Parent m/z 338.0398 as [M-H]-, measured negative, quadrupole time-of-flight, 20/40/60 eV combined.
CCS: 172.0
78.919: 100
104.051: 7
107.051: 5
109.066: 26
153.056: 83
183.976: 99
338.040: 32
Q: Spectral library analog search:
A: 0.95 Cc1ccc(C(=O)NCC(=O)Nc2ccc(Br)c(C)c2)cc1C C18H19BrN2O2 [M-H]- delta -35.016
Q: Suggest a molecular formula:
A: C15H18BrNO3
Q: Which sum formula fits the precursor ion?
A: C15H17BrNO3-
Q: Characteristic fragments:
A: 78.919 = bromide
Q: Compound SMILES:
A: C1CCC(CC(=O)Nc2ccc(C)cc2Br)(C(=O)O)C1
